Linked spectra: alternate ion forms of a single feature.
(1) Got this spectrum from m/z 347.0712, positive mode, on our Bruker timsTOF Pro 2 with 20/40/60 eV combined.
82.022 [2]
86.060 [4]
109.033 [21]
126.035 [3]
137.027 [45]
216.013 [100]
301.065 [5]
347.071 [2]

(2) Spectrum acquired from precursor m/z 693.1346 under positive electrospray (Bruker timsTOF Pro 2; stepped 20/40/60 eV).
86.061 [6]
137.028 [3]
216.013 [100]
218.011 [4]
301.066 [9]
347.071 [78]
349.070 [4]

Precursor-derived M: 346.0639 from 347.0712 as [M+H]+; 346.0637 from 693.1346 as [2M+H]+.
- Which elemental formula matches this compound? C13H15FN2O6S
- Which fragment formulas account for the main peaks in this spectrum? from the [2M+H]+ precursor, 301.066 C12H14FN2O4S+, 216.013 C8H7FNO3S+, 86.061 C4H8NO+
- Give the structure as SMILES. CS(=O)(=O)Nc1cc(C(=O)N2CCOCC2C(=O)O)ccc1F
